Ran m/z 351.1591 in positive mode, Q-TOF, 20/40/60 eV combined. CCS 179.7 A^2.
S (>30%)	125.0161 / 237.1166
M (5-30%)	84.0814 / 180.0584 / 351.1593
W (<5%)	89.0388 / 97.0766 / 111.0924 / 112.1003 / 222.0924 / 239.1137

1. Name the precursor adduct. [M+H]+
2. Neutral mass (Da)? 350.1510
3. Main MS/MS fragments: 237.1166 C13H18ClN2+, 180.0584 C10H11ClN+, 125.0161 C7H6Cl+
4. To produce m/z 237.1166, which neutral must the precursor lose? C4H6N2O2
5. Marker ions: 125.0161 = chlorobenzyl
6. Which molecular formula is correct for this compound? C17H23ClN4O2
7. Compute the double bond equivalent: 8
8. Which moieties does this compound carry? methoxy, tertiary amine, benzene ring, piperazine, aryl chloride
9. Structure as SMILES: O(C)Cc1noc(C(C)N2CCN(Cc3ccccc3Cl)CC2)n1
